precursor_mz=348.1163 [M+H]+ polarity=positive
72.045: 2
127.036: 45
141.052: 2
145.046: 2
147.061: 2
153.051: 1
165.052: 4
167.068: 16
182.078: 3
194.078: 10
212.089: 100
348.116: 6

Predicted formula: C17H15F2N3O3. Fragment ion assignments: 212.089 C11H12F2NO+, 194.078 C11H10F2N+, 182.078 C10H10F2N+, 167.068 C10H9F2+, 165.052 C10H7F2+, 127.036 C7H5F2+. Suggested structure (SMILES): OC1CC(c2cc(F)ccc2F)N(Cc2nnc(-c3ccco3)o2)C1. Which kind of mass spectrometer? Bruker timsTOF Pro 2. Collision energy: 20/40/60 eV combined. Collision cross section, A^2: 178.9.
